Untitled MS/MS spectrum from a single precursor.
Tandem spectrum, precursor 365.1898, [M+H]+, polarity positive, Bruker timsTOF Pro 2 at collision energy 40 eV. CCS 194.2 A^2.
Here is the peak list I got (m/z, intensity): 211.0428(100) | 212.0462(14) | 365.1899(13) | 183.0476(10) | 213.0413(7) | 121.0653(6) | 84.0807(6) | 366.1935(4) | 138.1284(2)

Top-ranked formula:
C19H28N2O3S
SMILES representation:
Cc1cc(S(C)(=O)=O)cc(C(=O)N2CCCCC2C2CCNC2)c1C
